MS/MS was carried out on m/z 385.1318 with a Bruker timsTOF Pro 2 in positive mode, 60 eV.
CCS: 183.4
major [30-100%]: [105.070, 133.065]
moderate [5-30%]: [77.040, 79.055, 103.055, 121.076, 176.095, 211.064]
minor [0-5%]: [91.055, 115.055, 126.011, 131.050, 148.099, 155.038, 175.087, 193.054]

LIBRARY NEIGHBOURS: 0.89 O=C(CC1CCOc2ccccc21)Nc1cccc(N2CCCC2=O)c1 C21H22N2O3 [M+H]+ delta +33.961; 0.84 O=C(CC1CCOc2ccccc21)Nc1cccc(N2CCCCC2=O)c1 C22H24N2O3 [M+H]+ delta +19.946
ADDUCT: [M+H]+
CANDIDATE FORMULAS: C21H21ClN2O3 (+1.2 ppm), C27H16N2O (-4.5 ppm), C14H26ClFN4OS2 (+6.4 ppm); 140 CHNOPSFCl formulas within 10 ppm
FORMULA: C21H21ClN2O3
PRECURSOR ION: C21H22ClN2O3+
DIAGNOSTIC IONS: 91.055 = benzyl/tropylium; 77.040 = phenyl
SMILES: O=C(CC1CCOc2ccccc21)Nc1cc(N2CCCC2=O)ccc1Cl
